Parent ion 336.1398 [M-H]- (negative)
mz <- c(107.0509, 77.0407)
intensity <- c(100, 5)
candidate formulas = C16H21ClFN5 (+0.4 ppm), C14H28NO4PS (-1.7 ppm), C16H23N3O3S (+3.2 ppm), C10H23ClF3N5O2 (-6.4 ppm), C9H20FN9O2S (+7.7 ppm); 46 CHNOPSFCl formulas within 10 ppm
formula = C16H23N3O3S
smiles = O(CC(C)NS(=O)(=O)c1c(C)nn(C)c1C)c1ccc(C)cc1
instrument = Bruker timsTOF Pro 2
collision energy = stepped 20/40/60 eV
ccs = 182.6
